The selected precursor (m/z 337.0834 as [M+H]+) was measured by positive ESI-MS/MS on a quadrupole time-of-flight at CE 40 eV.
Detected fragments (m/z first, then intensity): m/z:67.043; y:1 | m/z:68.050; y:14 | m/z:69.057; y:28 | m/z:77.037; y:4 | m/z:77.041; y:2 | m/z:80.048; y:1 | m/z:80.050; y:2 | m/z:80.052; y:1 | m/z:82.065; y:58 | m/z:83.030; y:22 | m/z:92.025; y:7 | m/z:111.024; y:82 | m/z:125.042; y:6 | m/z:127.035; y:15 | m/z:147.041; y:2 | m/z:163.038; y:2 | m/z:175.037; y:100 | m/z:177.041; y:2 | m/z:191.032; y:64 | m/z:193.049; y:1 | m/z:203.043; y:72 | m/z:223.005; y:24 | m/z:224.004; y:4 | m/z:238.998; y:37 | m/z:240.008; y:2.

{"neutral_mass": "336.0755", "fragments": "238.998 C8H6F3O3S+, 175.037 C8H6F3O+, 82.065 C5H8N+", "formula": "C13H15F3N2O3S", "smiles": "O=S(=O)(NC1C2CNCC21)c1ccc(OCC(F)(F)F)cc1"}
